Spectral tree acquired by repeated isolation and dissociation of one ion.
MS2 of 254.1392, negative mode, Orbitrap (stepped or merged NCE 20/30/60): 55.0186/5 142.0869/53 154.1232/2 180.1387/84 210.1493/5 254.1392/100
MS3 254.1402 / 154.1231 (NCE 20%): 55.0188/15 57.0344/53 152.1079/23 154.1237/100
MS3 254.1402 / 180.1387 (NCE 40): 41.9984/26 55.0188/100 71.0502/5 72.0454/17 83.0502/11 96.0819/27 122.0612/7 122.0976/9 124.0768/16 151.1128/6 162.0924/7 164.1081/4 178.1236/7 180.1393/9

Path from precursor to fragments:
C13H20NO4-, minus C4H4O3 gives C9H16NO-
C13H20NO4-, minus C2H2O3 gives C11H18NO-
adduct	[M-H]-
formula	C13H21NO4
smiles	CC1CCCN(C(=O)C2CCCOC2)C1C(=O)O
